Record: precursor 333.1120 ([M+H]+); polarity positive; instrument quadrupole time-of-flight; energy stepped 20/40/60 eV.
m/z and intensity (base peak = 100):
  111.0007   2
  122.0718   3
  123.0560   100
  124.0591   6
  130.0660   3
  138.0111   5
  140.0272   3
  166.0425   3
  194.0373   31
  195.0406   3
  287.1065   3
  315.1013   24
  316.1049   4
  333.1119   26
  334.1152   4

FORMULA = C16H17ClN4O2
GROUPS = amide, lactam, benzene ring, pyrazole, aryl chloride
SMILES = Cc1cc(C(=O)NC2CCN(c3ccc(Cl)cc3)C2=O)nn1C
